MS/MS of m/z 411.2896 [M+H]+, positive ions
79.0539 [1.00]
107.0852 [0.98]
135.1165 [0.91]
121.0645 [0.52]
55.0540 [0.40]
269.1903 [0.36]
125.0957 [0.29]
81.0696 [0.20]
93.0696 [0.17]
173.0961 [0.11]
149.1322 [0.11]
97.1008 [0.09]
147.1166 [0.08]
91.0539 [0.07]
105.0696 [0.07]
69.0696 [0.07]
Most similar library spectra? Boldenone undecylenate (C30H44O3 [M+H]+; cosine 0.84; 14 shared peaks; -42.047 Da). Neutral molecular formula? C27H38O3. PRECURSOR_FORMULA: C27H39O3+. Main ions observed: 135.1165 C10H15+, 121.0645 C8H9O+, 107.0852 C8H11+, 79.0539 C6H7+, 55.0540 C4H7+. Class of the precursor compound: Lipids and lipid-like molecules > Steroids and steroid derivatives > Steroid esters. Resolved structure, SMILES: CC12C=CC(=O)C=C1CCC1C2CCC2(C)C(OC(=O)CCC3CCCC3)CCC12. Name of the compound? Boldenone Cypionate. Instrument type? Orbitrap ID-X. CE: stepped or merged NCE 20/30/60.
